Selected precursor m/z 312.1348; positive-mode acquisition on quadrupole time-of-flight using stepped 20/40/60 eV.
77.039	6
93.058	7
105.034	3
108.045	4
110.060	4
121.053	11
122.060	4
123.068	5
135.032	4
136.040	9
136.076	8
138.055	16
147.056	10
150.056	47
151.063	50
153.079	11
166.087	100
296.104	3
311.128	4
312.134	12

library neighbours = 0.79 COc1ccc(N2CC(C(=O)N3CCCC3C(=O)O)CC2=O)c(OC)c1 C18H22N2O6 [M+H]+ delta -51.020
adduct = [M+H]+
formula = C17H17N3O3
fragments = 166.087 C9H12NO2+, 151.063 C8H9NO2+, 150.056 C8H8NO2+, 138.055 C7H8NO2+, 121.053 C7H7NO+
diagnostic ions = 77.039 = phenyl
smiles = COc1ccc(OC)c(NCc2nnc(-c3ccccc3)o2)c1
name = 2,5-dimethoxy-N-[(5-phenyl-1,3,4-oxadiazol-2-yl)methyl]aniline
